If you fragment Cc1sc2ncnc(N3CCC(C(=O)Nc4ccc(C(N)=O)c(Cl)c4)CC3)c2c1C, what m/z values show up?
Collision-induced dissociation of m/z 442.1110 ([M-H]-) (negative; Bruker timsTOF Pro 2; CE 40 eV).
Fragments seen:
mz,intensity,formula
93.033,3,C6H5O-
133.041,11,C7H5N2O-
169.017,100,C7H6ClN2O-
178.044,68,C8H8N3S-
244.091,11,C13H14N3S-
263.060,2,
272.086,23,C14H14N3OS-
442.111,21,C21H21ClN5O2S-
Collision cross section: 226.0
